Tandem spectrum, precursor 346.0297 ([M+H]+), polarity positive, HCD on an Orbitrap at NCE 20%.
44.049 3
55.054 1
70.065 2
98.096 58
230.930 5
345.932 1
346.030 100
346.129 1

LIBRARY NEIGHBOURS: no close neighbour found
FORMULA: C13H16INO2
RDBE: 6
GROUPS: ester, tertiary amine, benzene ring, piperidine
SMILES: CN1CCC(OC(=O)c2ccccc2I)CC1
